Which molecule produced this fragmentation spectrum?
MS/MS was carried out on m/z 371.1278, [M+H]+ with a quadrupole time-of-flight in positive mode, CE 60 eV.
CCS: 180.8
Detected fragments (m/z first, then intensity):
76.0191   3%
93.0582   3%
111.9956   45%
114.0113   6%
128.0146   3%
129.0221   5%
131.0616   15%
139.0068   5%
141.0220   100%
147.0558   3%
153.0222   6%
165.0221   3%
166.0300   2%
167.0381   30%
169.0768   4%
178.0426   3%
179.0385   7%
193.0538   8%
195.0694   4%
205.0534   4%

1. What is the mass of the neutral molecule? 370.1197
2. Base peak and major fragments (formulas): 167.0381 C8H8ClN2+; 141.0220 C6H6ClN2+; 111.9956 C5H3ClN+
3. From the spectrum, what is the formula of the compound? C19H19ClN4O2
4. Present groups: methoxy; aniline nitrogen; benzene ring; pyridine; piperidine; aryl chloride
5. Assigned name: 5-chloro-2-{4-[3-(4-methoxyphenyl)-1,2,4-oxadiazol-5-yl]piperidin-1-yl}pyridine
6. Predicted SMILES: COc1ccc(-c2noc(C3CCN(c4ccc(Cl)cn4)CC3)n2)cc1
